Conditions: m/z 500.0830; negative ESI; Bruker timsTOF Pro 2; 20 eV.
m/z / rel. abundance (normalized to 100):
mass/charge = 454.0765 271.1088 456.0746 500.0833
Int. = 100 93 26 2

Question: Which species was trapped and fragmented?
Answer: [M+HCOO]-
Question: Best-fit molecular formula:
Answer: C22H22BrN3O3
Question: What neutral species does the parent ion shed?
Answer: CH2O2 (formic acid from the adduct) to 454.0765
Question: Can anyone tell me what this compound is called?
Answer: 1-(4-bromophenyl)-N-[(3-cyclopropaneamidophenyl)methyl]-5-oxopyrrolidine-3-carboxamide
Question: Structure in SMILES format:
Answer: O=C(NCc1cccc(NC(=O)C2CC2)c1)C1CC(=O)N(c2ccc(Br)cc2)C1
